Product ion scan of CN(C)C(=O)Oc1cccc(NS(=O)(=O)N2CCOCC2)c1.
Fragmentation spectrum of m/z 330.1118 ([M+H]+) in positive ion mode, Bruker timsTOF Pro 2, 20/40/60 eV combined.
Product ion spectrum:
Ion m/z;Int.
72.045;100
243.044;54
180.090;44
179.082;11
266.150;7
330.113;6
221.093;6
86.060;6
CCS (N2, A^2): 165.1
